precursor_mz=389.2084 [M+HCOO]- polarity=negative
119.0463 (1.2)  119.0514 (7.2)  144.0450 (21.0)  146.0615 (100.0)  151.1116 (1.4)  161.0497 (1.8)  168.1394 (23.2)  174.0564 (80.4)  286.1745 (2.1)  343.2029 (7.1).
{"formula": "C20H28N2O3", "precursor_ion": "C21H29N2O5-", "smiles": "N1C(=O)COc2ccc(C(C)NC(=O)CC3CCC(C)(C)CC3)cc21", "instrument": "Bruker timsTOF Pro 2", "collision_energy": "60 eV", "ccs": "276.9"}
